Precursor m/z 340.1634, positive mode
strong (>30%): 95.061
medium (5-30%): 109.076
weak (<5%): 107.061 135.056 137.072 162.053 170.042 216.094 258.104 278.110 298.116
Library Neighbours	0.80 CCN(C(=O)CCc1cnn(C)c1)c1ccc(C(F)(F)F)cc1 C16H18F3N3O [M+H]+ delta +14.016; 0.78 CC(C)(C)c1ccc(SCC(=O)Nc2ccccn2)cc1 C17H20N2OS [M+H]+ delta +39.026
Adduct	[M+H]+
Neutral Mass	339.1558
Formula	C17H20F3N3O
Groups	amide; benzene ring; pyrazole; trifluoromethyl
Smiles	CC(C)N(C(=O)CCc1cnn(C)c1)c1cccc(C(F)(F)F)c1
Instrument	Bruker timsTOF Pro 2
Collision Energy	40 eV
Ccs	182.5
